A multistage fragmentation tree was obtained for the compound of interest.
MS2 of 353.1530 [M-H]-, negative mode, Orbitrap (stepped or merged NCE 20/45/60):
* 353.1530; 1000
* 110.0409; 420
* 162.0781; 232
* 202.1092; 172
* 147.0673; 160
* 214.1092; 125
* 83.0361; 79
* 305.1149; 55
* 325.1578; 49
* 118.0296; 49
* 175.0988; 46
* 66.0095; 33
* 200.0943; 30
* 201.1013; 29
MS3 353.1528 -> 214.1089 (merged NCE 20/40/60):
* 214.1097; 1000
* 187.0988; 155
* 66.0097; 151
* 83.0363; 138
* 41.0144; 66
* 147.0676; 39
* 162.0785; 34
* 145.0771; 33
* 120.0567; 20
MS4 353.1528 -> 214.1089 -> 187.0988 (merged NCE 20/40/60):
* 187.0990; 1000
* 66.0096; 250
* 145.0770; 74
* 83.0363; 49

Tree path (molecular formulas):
C18H18FN6O- -(C7H6FNO)-> C11H12N5- -(CHN)-> C10H11N4-
{"formula": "C18H19FN6O", "smiles": "CCc1cc(NC2CCCN(c3ccccc3F)C2=O)n2ncnc2n1"}
